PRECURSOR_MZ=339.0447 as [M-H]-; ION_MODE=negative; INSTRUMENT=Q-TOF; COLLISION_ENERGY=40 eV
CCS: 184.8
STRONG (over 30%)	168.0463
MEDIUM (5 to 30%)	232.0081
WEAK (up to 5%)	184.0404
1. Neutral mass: 340.0518
2. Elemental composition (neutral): C17H12N2O4S
3. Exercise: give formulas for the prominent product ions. 232.0081 C11H6NO3S-; 168.0463 C11H6NO-
4. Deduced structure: O=C1Nc2ccc(S(=O)(=O)Nc3ccccc3O)c3cccc1c23
